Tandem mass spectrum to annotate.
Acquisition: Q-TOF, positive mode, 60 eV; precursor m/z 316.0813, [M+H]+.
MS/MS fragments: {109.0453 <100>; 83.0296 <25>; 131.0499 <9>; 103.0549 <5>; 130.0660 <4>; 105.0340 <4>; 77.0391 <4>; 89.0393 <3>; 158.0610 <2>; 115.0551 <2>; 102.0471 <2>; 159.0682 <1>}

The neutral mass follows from [M+H]+ as 316.0813 - 1.0073 = 315.0740 Da.
At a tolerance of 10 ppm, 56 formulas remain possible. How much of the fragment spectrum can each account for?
C12H9F4N5O -0.9 ppm, 100%
C10H14FN7S2 +1.3 ppm, 100%
C17H14FNO2S +3.5 ppm, 100%
C12H9F4N5O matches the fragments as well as C17H14FNO2S; still, the formula is C17H14FNO2S (+3.5 ppm, RDBE 11).
Explained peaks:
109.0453 C7H6F+, loss of C10H9NO2S; fluorobenzyl
77.0391 C6H5+, loss of C11H10FNO2S; phenyl
Matched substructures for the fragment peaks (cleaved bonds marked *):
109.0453 *Cc1cccc(F)c1
77.0391 *c1ccccc1
We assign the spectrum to 3-{[(3-fluorophenyl)methanesulfinyl]methyl}-5-phenyl-1,2-oxazole, formula C17H14FNO2S, SMILES O=S(Cc1cccc(F)c1)Cc1cc(-c2ccccc2)on1.
